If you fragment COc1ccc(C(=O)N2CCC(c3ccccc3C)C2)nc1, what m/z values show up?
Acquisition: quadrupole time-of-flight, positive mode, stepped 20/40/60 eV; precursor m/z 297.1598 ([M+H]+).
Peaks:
- 78.0342 [4] C5H4N+
- 93.0216 [15] C5H3NO+
- 105.0706 [3] C8H9+
- 108.0452 [100] C6H6NO+
- 130.0780 [2] C10H10+
- 136.0402 [33] C7H6NO2+
- 145.1019 [10] C11H13+
- 153.0667 [3] C7H9N2O2+
- 165.0666 [10] C8H9N2O2+
- 297.1602 [52] C18H21N2O2+
CCS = 171.8
